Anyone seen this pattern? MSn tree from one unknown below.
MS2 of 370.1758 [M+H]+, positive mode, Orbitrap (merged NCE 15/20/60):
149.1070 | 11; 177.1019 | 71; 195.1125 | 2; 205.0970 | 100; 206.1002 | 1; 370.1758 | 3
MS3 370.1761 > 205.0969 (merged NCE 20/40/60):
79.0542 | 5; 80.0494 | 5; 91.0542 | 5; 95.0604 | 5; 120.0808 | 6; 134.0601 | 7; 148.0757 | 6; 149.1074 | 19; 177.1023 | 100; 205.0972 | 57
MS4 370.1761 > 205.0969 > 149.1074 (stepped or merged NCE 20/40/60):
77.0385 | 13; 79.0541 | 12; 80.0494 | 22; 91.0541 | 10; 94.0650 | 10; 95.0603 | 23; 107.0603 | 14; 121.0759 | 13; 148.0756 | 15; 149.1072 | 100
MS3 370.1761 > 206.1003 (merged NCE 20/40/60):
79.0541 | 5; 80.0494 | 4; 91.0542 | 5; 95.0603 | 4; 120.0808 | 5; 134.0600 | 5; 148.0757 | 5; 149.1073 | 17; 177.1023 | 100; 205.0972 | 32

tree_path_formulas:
C20H24N3O4+ -(C9H11NO2)-> C11H13N2O2+ -(C2O2)-> C9H13N2+
Best-fit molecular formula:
C20H23N3O4
Propose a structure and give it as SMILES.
O=C(Cn1nc2c(cc1=O)CCCCC2)NC(Cc1ccccc1)C(=O)O
